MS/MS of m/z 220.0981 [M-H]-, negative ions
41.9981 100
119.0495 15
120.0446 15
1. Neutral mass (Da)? 221.1052
2. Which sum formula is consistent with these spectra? C12H15NO3
3. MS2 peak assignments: 41.9981 CNO-
4. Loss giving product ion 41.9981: C11H14O2
5. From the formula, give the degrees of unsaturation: 6
6. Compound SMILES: CC(C)(C)NC(=O)c1ccccc1C(=O)O
7. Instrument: Orbitrap ID-X
8. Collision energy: 60% (normalized)
